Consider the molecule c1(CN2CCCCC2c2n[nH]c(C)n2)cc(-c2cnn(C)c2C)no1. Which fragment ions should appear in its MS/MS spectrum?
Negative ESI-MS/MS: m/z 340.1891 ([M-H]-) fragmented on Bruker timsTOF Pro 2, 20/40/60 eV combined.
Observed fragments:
>30%: m/z 165.1146 [C8H13N4-]	177.1147 [C9H13N4-]	219.1254 [C11H15N4O-]	340.1897 [C17H22N7O-]
5-30%: m/z 96.0570 [C4H6N3-]	108.0569 [C5H6N3-]	121.0644	122.0722 [C6H8N3-]	134.0722 [C7H8N3-]	148.0877 [C8H10N3-]
<5%: m/z 82.0414 [C3H4N3-]	95.0490	160.0517 [C8H6N3O-]	163.0989 [C8H11N4-]	164.0828 [C8H10N3O-]	191.1300 [C10H15N4-]	201.1151 [C11H13N4-]
Ion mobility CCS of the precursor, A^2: 187.6
